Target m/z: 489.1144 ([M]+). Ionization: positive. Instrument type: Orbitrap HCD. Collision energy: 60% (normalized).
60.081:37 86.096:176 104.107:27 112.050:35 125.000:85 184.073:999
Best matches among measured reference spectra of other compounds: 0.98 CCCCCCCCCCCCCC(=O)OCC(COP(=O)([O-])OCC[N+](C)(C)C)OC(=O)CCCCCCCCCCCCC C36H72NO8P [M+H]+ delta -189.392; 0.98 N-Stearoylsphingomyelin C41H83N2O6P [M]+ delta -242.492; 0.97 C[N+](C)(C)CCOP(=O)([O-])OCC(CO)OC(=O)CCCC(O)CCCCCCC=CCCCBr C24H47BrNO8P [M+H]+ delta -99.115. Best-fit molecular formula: C14H27N4O11P2+. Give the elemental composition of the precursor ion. C14H27N4O11P2+. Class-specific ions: 184.073 = phosphocholine head group; 104.107 = choline; 60.081 = protonated trimethylamine. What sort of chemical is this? Nucleosides, nucleotides, and analogues > Pyrimidine nucleotides > Pyrimidine ribonucleotides. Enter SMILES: C[N+](C)(C)CCOP(=O)(O)OP(=O)(O)OCC1OC(n2ccc(N)nc2=O)C(O)C1O. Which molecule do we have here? CDP-choline.
